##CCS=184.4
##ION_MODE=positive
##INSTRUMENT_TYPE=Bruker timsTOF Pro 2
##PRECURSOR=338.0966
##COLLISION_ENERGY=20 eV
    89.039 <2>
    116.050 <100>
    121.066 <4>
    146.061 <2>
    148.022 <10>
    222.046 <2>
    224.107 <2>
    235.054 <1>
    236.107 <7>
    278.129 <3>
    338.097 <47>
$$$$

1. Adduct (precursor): [M+H]+
2. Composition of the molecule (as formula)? C18H15N3O2S
3. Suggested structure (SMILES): COc1cccc(Cc2nnc(SCc3ccc(C#N)cc3)o2)c1
